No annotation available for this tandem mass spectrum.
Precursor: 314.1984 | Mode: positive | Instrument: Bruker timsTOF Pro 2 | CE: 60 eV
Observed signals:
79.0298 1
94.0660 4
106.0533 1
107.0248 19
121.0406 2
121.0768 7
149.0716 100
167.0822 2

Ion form [M+H]+; neutral M computed as 314.1984 - 1.0073 = 313.1911.
Formula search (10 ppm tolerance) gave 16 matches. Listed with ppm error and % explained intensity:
C14H24FN5O2 -0.9 ppm, 100%
C15H28N3O2P -2.5 ppm, 100%
C17H23N5O +2.8 ppm, 99%
C11H25F2N5O3 -4.5 ppm, 100%
Tie-break: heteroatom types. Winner C17H23N5O (+2.8 ppm, RDBE 9); runner-up C14H24FN5O2 needs more element kinds.
Fragment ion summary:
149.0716 C8H9N2O+, loss of C9H15N3
121.0768 C7H9N2+, loss of C10H15N3O
107.0248 C5H3N2O+, loss of C12H21N3
94.0660 C6H8N+, loss of C11H16N4O
Confirmed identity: 1-{5H,6H,7H,8H-imidazo[1,2-a]pyridine-2-carbonyl}-3-(4-methyl-1H-pyrazol-1-yl)piperidine, C17H23N5O, Cc1cnn(C2CCCN(C(=O)c3cn4c(n3)CCCC4)C2)c1
